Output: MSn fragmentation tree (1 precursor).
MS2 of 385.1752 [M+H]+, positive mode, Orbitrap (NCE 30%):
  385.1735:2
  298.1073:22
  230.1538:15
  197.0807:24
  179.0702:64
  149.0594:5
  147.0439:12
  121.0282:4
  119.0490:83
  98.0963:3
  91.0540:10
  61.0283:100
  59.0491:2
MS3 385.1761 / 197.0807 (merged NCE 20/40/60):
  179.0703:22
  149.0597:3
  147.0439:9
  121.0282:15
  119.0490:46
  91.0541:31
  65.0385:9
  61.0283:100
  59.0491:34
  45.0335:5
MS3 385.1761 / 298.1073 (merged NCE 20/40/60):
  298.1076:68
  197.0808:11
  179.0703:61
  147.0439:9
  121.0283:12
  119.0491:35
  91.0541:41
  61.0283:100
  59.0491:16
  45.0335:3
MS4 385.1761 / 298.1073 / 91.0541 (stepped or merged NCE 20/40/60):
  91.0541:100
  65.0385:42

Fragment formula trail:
C21H25N2O5+, minus C4H9NO gives C17H16NO4+, minus C10H9NO4 gives C7H7+
{"formula": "C21H24N2O5", "smiles": "COCCOc1ccccc1C(=O)Nc1ccc(C(=O)N2CCOCC2)cc1"}
